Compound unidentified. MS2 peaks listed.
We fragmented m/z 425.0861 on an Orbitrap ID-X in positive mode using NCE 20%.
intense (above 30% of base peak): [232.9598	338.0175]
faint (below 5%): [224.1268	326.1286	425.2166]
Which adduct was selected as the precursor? [M+H]+
Candidate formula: C22H21BrN2O2
Structural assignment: O=C(Nc1ccc(CN2CCOCC2)cc1)c1cccc2c(Br)cccc12
